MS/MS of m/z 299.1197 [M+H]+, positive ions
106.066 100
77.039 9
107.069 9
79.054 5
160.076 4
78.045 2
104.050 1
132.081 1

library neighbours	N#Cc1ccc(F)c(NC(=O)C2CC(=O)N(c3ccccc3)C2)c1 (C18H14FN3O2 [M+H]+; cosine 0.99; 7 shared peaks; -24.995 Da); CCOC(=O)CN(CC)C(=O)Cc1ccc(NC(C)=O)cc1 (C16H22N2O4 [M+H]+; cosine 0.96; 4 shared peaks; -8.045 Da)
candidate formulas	C17H15FN2O2 (+2.2 ppm), C11H17F3N2O4 (-5.4 ppm), C12H24ClO4P (+7.9 ppm), C11H20ClFN2O4 (+9.6 ppm); 36 CHNOPSFCl formulas within 10 ppm
formula	C17H15FN2O2
fragments	160.076 C10H10NO+, 106.066 C7H8N+, 79.054 C6H7+, 77.039 C6H5+
groups	amide; lactam; benzene ring; aryl fluoride
smiles	O=C(Nc1ccc(F)cc1)C1CC(=O)N(c2ccccc2)C1
instrument	Bruker timsTOF Pro 2
collision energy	40 eV
ccs	171.9
